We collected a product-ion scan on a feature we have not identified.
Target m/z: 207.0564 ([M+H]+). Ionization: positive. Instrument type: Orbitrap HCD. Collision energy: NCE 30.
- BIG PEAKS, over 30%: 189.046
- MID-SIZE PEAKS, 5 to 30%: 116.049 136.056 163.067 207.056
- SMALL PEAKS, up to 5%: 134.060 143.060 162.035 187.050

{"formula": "C10H7FN2O2", "name": "3-(2-FLUOROPHENYL)-1H-PYRAZOLE-4-CARBOXYLIC ACID", "smiles": "O=C(O)c1cn[nH]c1-c1ccccc1F"}
